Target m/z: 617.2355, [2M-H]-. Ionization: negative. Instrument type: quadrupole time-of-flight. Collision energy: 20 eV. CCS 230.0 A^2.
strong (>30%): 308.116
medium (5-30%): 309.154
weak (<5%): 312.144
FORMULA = C15H19NO6
